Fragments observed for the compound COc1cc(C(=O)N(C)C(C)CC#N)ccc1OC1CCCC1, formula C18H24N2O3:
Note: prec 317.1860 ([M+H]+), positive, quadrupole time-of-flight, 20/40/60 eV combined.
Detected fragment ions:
[(68.050,7.7%)[C4H6N+] (77.039,4.3%)[C6H5+] (93.034,4.5%)[C6H5O+] (108.021,8.2%) (110.037,17.9%) (123.045,18.4%)[C7H7O2+] (125.060,10.2%)[C7H9O2+] (125.071,15.6%)[C6H9N2O+] (149.048,7.9%)[C8H7NO2+] (151.040,100.0%)[C8H7O3+] (164.071,14.1%)[C9H10NO2+] (182.082,12.7%)[C9H12NO3+] (208.098,2.7%)[C11H14NO3+] (219.102,13.8%)[C13H15O3+] (232.133,3.1%)[C14H18NO2+] (249.124,19.4%)[C13H17N2O3+] (250.137,7.8%) (317.187,54.1%)[C18H25N2O3+]]
Ion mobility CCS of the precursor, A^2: 183.1
